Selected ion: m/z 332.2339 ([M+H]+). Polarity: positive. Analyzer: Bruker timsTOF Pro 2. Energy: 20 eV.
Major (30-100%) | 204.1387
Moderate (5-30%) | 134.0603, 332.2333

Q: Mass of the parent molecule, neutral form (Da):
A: 331.2260
Q: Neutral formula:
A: C19H29N3O2
Q: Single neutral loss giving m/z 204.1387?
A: C6H12N2O
Q: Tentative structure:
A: Cc1c(NC(C)C(C)C)cccc1C(=O)NC1CCC(=O)N(C)C1
